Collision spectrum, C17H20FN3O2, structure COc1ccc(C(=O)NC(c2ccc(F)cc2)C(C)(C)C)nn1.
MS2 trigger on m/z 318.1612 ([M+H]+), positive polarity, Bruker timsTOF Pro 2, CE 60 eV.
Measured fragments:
S (> 30 %): 103.056. M (5–30 %): 134.034 [C6H4N3O+] 108.038 [C7H5F+].
CCS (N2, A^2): 248.7
